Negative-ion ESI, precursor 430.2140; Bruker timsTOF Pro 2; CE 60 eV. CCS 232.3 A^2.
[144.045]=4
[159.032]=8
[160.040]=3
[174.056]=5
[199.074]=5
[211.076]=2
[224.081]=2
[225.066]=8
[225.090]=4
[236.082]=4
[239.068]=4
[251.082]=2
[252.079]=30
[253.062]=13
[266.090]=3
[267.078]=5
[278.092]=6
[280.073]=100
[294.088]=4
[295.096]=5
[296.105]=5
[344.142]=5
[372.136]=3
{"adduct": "[M-H]-", "formula": "C26H29N3O3", "smiles": "CCCOc1ccc(C=Cc2nc3c(c(=O)[nH]2)CN(Cc2ccccc2)CC3)cc1OC"}
